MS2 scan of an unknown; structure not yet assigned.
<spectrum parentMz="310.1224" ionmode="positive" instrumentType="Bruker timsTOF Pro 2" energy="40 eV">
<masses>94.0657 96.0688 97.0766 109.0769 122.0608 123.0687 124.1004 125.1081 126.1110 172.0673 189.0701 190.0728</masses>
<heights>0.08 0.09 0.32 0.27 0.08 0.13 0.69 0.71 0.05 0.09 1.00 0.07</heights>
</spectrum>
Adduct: [M+H]+
Formula: C14H19N3O3S
Smiles: CCn1nc(C)c(S(=O)(=O)Nc2c(C)cccc2O)c1C
